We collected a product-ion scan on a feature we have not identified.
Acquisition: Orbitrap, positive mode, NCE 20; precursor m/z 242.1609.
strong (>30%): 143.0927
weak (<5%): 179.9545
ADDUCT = [M+H]+
FORMULA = C10H19N5O2
NAME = Amicarbazone
SMILES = CC(C)c1nn(C(=O)NC(C)(C)C)c(=O)n1N
